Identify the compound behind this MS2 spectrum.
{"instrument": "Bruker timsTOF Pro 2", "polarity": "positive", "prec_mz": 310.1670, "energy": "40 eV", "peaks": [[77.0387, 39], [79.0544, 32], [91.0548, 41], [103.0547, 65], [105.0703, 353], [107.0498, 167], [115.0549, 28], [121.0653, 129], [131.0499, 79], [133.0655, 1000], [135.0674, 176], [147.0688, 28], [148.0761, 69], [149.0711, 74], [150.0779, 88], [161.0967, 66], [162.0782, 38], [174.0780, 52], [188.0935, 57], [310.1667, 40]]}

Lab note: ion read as [M+H]+, so M = 310.1670 - 1.0073 = 309.1597 Da.
21 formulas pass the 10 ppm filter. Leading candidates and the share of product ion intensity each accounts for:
C14H20FN5O2 -1.2 ppm, 100%
C17H19N5O +2.5 ppm, 100%
C14H23N5OS -8.4 ppm, 100%
Candidate C17H19N5O preferred (+2.5 ppm, RDBE 11); candidates such as C14H20FN5O2 achieve the same coverage only with more heteroatom kinds.
The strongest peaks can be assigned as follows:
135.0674 C6H7N4+, loss of C11H13NO
133.0655 C9H9O+, loss of C8H11N5
121.0653 C8H9O+, loss of C9H11N5
107.0498 C7H7O+, loss of C10H13N5
105.0703 C8H9+, loss of C9H11N5O
The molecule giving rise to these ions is CCOc1ccc(C2CC2Nc2ccc3nnc(C)n3n2)cc1 (C17H19N5O).
